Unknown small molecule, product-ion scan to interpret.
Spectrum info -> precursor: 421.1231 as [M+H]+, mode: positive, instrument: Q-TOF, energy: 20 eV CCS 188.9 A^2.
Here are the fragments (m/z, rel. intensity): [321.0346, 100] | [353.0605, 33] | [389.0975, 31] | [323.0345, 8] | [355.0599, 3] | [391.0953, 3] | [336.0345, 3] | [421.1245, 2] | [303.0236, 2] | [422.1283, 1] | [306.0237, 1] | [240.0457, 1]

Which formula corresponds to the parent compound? C20H21FN2O5S
Proper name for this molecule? methyl 3-[3-(cyclopentylsulfamoyl)benzamido]-4-fluorobenzoate
SMILES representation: C1CCCC1NS(=O)(=O)c1cccc(C(=O)Nc2cc(C(=O)OC)ccc2F)c1
